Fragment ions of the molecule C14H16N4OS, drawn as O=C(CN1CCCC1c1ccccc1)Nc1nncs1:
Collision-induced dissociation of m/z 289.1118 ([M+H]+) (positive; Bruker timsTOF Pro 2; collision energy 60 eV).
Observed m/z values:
131.086[250],129.070[104],128.062[47],116.062[159],115.055[89],103.054[36],102.013[32],91.055[1000],68.050[26]
Ion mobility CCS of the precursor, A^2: 165.3
